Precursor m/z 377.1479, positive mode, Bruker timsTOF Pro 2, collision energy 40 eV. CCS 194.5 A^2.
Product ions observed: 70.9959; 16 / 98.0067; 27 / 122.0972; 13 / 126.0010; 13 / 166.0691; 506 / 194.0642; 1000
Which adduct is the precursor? [M+H]+
Exact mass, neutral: 376.1392
Which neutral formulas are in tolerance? C12H18F2N8O4 (-3.4 ppm), C18H24N4OS2 (+3.9 ppm), C14H30ClFN2O2S2 (-4.0 ppm), C9H23F2N8O2PS (+9.5 ppm); 114 CHNOPSFCl formulas within 10 ppm
Molecular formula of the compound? C18H24N4OS2
Fragment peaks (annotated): 194.0642 C10H12NOS+; 166.0691 C9H12NS+
Which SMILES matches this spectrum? Cc1csc(N2CCN(C(=O)c3sc(C4CCCC4)nc3C)CC2)n1
